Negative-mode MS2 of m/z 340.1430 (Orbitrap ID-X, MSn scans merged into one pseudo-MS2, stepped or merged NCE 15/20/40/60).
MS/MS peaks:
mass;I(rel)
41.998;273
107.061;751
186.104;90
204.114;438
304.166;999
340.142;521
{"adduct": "[M+Cl]-", "neutral_mass": "305.1739", "formula": "C16H23N3O3", "name": "tert-butyl 3-[(2-aminophenyl)carbamoyl]pyrrolidine-1-carboxylate", "smiles": "CC(C)(C)OC(=O)N1CCC(C(=O)Nc2ccccc2N)C1"}
